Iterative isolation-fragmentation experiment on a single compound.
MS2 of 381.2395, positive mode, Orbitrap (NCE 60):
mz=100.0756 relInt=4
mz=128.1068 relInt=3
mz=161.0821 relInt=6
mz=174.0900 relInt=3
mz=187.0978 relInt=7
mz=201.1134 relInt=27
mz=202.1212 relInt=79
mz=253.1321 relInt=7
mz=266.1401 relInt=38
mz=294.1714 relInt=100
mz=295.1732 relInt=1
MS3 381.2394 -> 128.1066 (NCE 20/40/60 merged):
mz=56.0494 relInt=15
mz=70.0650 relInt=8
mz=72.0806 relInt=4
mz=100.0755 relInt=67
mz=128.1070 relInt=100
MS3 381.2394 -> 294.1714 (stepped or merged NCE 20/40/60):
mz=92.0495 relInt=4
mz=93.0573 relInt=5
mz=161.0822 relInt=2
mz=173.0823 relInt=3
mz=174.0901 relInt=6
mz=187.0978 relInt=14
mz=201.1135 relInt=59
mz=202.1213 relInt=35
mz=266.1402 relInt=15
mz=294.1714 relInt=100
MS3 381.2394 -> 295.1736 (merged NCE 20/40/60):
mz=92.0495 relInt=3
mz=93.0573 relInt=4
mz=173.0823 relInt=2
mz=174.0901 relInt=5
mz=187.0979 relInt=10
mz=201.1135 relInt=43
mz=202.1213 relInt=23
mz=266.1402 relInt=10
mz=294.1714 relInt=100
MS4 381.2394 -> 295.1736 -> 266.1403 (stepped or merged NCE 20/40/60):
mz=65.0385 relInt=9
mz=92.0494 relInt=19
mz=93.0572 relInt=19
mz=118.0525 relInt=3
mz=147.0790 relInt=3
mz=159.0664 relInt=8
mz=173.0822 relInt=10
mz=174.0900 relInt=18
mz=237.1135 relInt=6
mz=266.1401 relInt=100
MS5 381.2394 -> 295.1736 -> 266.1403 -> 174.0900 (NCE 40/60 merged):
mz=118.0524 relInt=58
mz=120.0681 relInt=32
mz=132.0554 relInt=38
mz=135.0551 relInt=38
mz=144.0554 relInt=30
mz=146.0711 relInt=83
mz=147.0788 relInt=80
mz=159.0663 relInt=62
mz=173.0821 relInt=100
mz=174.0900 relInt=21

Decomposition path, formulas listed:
C21H29N6O+ -(C14H15N5)-> C7H14NO+
C21H29N6O+ -(C4H9NO)-> C17H20N5+
{"adduct": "[M+H]+", "formula": "C21H28N6O", "smiles": "Cc1c(C)n(Cc2ccncc2)c2ncnc(NCCCN3CCOCC3)c12"}
